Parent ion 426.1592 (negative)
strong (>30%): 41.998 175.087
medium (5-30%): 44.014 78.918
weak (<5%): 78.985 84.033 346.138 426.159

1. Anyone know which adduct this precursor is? [M-H]-
2. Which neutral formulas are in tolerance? C16H31ClF4NO3P (-0.3 ppm), C23H26ClN3O3 (+0.5 ppm), C15H24F3N5O6 (-3.3 ppm), C17H28ClF2N3O5 (-4.9 ppm); 73 CHNOPSFCl formulas within 5 ppm
3. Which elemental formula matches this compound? C23H26ClN3O3
4. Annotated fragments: 175.087 C10H11N2O-, 44.014 CH2NO-, 41.998 CNO-
5. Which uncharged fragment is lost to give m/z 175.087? C13H14ClNO2
6. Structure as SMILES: O=C1NCCN(C(=O)NCC2(c3cccc(Cl)c3)CCOCC2)C1c1ccccc1
7. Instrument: Orbitrap ID-X, MSn scans merged into one pseudo-MS2
8. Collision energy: NCE 15/20/40/60 merged
